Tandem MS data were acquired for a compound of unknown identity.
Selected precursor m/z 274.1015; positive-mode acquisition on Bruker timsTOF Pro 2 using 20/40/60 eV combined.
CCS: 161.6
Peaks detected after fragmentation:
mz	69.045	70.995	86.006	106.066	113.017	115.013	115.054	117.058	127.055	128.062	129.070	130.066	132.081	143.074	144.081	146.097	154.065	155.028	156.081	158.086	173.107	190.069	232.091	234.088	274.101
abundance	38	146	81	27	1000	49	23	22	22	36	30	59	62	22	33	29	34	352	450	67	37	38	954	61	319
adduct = [M+H-CH3OH]+
precursor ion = C14H16N3OS+
neutral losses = C2H2O (ketene) to 232.091
formula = C15H19N3O2S
smiles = COC(C)c1cccc(NCc2csc(NC(C)=O)n2)c1
